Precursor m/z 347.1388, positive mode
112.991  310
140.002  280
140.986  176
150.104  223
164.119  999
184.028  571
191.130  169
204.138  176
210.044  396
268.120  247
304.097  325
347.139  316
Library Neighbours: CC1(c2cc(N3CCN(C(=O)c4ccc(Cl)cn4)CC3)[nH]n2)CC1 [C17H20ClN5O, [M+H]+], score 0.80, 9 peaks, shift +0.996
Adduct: [M+H]+
Candidate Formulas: C14H28Cl2O5 (+0.4 ppm), C16H19ClN6O (+1.8 ppm), C10H24Cl2N6O3 (+8.2 ppm), C13H29Cl2N2O2P (-8.2 ppm), C17H22N4S2 (+8.5 ppm); 79 CHNOPSFCl formulas within 10 ppm
Formula: C16H19ClN6O
Fragments: 304.097 C14H15ClN5O+, 268.120 C14H14N5O+, 210.044 C9H9ClN3O+, 184.028 C7H7ClN3O+, 164.119 C9H14N3+, 140.986 C5H2ClN2O+, 140.002 C5H3ClN3+, 112.991 C4H2ClN2+
Smiles: c1(C2(C)CC2)cc(N2CCN(C(=O)c3ncncc3Cl)CC2)[nH]n1
Instrument: Bruker timsTOF Pro 2
Collision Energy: 40 eV
Ccs: 178.2
